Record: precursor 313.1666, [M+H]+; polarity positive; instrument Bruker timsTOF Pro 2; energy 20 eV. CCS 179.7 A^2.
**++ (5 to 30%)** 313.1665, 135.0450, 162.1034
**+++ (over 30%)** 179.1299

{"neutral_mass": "312.1586", "candidate_formulas": "C17H20N4O2 (+2.2 ppm), C16H24O6 (+6.5 ppm), C14H30ClO3P (-8.9 ppm), C11H25ClN4O4 (+9.3 ppm); 31 CHNOPSFCl formulas within 10 ppm", "formula": "C17H20N4O2", "groups": "amide, phenol, benzene ring", "smiles": "Cc1cc(O)ccc1C(=O)NCc1nnc(C2CC2)n1C1CC1", "name": "N-[(4,5-dicyclopropyl-4H-1,2,4-triazol-3-yl)methyl]-4-hydroxy-2-methylbenzamide"}
